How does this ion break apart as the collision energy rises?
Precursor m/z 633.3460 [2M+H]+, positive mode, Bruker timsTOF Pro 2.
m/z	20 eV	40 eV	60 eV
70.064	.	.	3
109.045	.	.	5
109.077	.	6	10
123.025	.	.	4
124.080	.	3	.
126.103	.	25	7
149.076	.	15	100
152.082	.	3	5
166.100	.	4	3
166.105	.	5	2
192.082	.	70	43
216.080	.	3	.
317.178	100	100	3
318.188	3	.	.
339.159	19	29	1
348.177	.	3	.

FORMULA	C17H21FN4O
SMILES	Cn1cc(CCNC(=O)N2CCCC2c2ccc(F)cc2)cn1
